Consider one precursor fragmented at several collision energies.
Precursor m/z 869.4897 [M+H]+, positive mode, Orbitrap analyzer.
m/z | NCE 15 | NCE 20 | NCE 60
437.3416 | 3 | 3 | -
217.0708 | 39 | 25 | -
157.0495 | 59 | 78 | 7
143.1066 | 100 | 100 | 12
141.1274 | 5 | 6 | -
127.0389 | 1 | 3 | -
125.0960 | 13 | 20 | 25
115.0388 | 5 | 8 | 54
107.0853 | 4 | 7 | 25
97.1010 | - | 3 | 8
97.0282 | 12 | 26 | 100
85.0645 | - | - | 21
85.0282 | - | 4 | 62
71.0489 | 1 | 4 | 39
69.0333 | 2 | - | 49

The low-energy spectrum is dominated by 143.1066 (C8H15O2+), the high-energy spectrum by 97.0282 (C5H5O2+).
Q: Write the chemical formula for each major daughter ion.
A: 217.0708 C9H13O6+; 157.0495 C7H9O4+; 143.1066 C8H15O2+; 125.0960 C8H13O+; 115.0388 C5H7O3+; 107.0853 C8H11+; 97.0282 C5H5O2+; 85.0645 C5H9O+
Q: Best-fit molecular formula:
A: C45H72O16
Q: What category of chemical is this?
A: Steroids and steroid derivatives / Steroidal glycosides
Q: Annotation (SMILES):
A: CC(=O)OC1C(O)COC(OC2CCC34CC35CCC3(C)C(C6(C)CCC(C(C)(C)O)O6)C(O)CC3(C)C5CC(OC3OC(CO)C(O)C(O)C3O)C4C2(C)C)C1OC(C)=O
Q: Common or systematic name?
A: Astragaloside I
